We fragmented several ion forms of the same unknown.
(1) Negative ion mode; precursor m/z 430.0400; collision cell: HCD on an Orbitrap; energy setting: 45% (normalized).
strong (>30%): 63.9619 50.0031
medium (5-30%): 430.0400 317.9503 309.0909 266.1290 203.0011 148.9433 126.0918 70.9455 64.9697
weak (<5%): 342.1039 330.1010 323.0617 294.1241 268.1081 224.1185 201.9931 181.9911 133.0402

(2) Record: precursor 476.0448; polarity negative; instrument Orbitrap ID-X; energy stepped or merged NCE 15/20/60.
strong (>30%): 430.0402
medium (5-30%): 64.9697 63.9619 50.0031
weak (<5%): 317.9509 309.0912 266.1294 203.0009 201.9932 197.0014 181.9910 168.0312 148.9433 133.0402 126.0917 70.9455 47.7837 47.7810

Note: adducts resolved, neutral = 431.0473 from 430.0400 as [M-H]-; 431.0466 from 476.0448 as [M+HCOO]-.
{"formula": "C17H19Cl2N3O4S", "fragments": "from the [M+HCOO]- precursor, 430.0402 C17H18Cl2N3O4S-; 64.9697 HO2S-; 63.9619 O2S-", "smiles": "O=c1c(Cl)c(Cl)cnn1-c1ccc(S(=O)(=O)NC2CCC(CO)CC2)cc1"}
